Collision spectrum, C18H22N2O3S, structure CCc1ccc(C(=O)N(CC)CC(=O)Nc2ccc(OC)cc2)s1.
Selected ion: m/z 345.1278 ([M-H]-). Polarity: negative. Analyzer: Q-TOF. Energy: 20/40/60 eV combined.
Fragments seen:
<peaks>
* 233.0931 (rel. int. 100)
* 134.0248 (rel. int. 99)
* 204.0537 (rel. int. 74)
* 111.0278 (rel. int. 59)
* 345.1282 (rel. int. 40)
* 196.0797 (rel. int. 24)
* 330.1046 (rel. int. 19)
* 106.0302 (rel. int. 18)
</peaks>
CCS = 192.4
